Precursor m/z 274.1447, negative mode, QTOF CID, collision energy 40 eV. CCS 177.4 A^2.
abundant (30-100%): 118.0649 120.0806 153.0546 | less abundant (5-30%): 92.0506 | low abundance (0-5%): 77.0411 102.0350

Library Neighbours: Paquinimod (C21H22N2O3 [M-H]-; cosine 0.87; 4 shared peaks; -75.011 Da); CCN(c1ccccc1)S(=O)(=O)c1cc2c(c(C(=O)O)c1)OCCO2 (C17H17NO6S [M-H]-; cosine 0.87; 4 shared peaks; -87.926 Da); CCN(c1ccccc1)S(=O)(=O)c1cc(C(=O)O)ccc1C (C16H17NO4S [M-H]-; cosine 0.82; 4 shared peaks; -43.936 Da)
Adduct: [M-H]-
Neutral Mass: 275.1521
Candidate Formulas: C14H23F2NS (+0.2 ppm), C16H21NO3 (-0.6 ppm), C9H21N7OS (-3.1 ppm), C13H22FNO4 (-4.8 ppm); 11 CHNOPSFCl formulas within 10 ppm
Formula: C16H21NO3
Smiles: CCN(C(=O)C1CCC(C(=O)O)CC1)c1ccccc1
